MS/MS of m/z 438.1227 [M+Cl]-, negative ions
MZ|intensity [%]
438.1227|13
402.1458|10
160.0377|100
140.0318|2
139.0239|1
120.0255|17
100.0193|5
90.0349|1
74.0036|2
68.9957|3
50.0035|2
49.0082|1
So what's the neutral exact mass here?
403.1541
Empirical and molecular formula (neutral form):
C18H24F3N3O2S
Precursor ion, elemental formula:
C18H24ClF3N3O2S-
Which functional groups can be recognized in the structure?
tertiary amine, urea, thioether, benzene ring, trifluoromethyl
Deduced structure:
O=C(NCC1(N2CCSCC2)CCOCC1)Nc1cccc(C(F)(F)F)c1
Instrument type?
Orbitrap ID-X, MSn scans merged into one pseudo-MS2
Energy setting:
merged NCE 20/30/40/60
